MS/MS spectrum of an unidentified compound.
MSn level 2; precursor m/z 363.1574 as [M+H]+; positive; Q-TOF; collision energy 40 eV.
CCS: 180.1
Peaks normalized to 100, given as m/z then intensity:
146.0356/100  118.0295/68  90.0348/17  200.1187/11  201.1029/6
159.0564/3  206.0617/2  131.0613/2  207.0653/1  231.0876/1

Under [M+H]+, neutral M equals 363.1574 - 1.0073 = 362.1501 Da.
Formula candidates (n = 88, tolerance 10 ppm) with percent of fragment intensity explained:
C14H21F3N6S +0.2 ppm, 99%
C10H20FN10O2P +2.5 ppm, 100%
C19H18N6O2 +2.8 ppm, 100%
Coverage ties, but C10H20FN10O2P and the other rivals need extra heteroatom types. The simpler C19H18N6O2 is right (+2.8 ppm; RDBE 14).
So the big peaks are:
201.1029 C12H13N2O+, loss of C7H6N4O
200.1187 C12H14N3+, loss of C7H5N3O2
146.0356 C7H4N3O+, loss of C12H15N3O
118.0295 C7H4NO+, loss of C12H15N5O
90.0348 C6H4N+, loss of C13H15N5O2
Pretty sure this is N#CCc1ccc(NC(=O)CCCNC(=O)c2ccc3[nH]nnc3c2)cc1 - formula checks out as C19H18N6O2.
